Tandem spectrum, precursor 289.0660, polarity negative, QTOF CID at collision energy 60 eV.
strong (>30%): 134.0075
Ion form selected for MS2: [M-H]-. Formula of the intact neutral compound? C14H14N2O3S. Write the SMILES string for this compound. O=C(O)C1CCCN(C(=O)c2cnc3ccsc3c2)C1.
